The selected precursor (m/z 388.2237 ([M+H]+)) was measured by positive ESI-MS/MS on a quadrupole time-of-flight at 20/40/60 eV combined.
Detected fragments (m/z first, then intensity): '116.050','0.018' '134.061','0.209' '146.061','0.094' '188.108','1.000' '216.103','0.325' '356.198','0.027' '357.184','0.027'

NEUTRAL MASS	387.2158
PRECURSOR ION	C21H30N3O4+
FRAGMENTS	216.103 C13H14NO2+; 188.108 C12H14NO+; 146.061 C9H8NO+; 134.061 C8H8NO+
FORMULA	C21H29N3O4
RDBE	9
GROUPS	amide, lactam, methoxy, benzene ring, pyrrolidine
SMILES	CNC(=O)C1(COC)CCCN1C(=O)C(C(C)C)N1Cc2ccccc2C1=O
